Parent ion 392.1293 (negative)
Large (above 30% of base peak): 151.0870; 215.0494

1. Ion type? [M-H]-
2. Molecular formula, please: C18H23N3O5S
3. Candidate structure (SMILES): CC(C)(C(=O)O)c1ccc(NS(=O)(=O)c2cnn(C3CCOCC3)c2)cc1
4. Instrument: Bruker timsTOF Pro 2
5. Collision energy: 40 eV
6. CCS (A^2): 183.2
